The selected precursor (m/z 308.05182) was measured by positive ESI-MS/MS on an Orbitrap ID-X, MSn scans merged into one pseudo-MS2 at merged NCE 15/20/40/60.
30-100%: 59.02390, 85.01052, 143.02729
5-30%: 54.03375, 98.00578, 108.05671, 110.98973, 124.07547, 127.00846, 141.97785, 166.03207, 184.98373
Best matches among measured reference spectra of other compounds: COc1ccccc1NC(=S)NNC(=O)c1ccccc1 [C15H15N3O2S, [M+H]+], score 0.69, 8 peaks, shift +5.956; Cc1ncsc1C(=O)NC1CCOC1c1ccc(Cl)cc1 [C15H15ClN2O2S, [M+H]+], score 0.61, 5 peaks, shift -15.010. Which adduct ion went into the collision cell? [M+H]+. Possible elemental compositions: C9H9F3N5O2P (-0.2 ppm), C13H13N3O2S2 (-1.2 ppm), C8H13F4N3OS2 (+3.0 ppm), C21H9NS (-3.3 ppm); 37 CHNOPSFCl formulas within 5 ppm. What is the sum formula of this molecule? C13H13N3O2S2. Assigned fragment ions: 184.98373 C6H5N2OS2+; 166.03207 C8H8NOS+; 143.02729 C5H7N2OS+; 127.00846 C5H5NOS+; 124.07547 C7H10NO+; 110.98973 C5H3OS+; 85.01052 C4H5S+; 59.02390 CH3N2O+. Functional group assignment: amide, methoxy, aniline nitrogen, benzene ring, thiophene. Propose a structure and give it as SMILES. COc1ccc(NC(=S)NNC(=O)c2cccs2)cc1.
